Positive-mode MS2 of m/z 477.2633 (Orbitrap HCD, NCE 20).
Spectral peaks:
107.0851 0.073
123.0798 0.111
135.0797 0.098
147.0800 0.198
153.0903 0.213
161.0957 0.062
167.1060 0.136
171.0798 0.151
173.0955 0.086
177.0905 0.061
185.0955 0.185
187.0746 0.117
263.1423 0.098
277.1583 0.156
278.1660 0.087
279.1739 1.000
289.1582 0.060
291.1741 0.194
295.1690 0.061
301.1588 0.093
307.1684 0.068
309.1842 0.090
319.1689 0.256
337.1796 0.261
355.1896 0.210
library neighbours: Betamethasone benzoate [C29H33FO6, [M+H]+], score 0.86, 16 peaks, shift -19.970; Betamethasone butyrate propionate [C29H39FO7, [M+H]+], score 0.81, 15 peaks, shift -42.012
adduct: [M+H]+
candidate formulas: C24H37N4O4P (+1.6 ppm), C27H37FO6 (-2.9 ppm), C28H35F3O3 (+4.6 ppm); 85 CHNOPSFCl formulas within 5 ppm
formula: C27H37FO6
class: Steroids and steroid derivatives / Hydroxysteroids
smiles: CCCCC(=O)OC1(C(=O)CO)C(C)CC2C3CCC4=CC(=O)C=CC4(C)C3(F)C(O)CC21C
name: Betamethasone valerate
